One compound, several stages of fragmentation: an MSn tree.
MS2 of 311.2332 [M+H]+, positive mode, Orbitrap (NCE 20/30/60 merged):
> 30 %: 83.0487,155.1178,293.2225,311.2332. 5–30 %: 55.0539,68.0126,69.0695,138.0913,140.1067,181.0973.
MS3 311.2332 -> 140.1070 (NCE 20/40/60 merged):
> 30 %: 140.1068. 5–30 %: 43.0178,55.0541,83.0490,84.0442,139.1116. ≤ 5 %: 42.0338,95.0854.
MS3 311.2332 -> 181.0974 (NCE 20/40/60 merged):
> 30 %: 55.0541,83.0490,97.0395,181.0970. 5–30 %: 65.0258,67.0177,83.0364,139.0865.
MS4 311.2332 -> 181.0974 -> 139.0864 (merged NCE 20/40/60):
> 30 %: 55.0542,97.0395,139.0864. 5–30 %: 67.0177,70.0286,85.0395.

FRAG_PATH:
C17H31N2O3+ -(C9H17NO2)-> C8H14NO+
C17H31N2O3+ -(C8H18O)-> C9H13N2O2+ -(C2H2O)-> C7H11N2O+
Q: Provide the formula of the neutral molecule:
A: C17H30N2O3
Q: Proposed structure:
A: C1(=O)C=C(NNC(=O)CCC(O)CCCCC)CC(C)(C)C1
